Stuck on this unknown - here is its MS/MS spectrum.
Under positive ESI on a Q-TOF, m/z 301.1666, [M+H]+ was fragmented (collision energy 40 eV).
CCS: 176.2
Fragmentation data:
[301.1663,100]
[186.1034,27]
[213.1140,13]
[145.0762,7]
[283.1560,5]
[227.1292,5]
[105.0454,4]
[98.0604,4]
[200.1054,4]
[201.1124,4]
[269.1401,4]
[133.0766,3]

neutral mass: 300.1586
precursor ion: C16H21N4O2+
fragments: 213.1140 C12H13N4+; 186.1034 C11H12N3+; 145.0762 C9H9N2+
formula: C16H20N4O2
rdbe: 9
groups: alcohol; pyridine; piperidine; pyrimidine
smiles: Cc1nc(-c2ccncc2)nc(N2CCC(O)C(O)C2)c1C
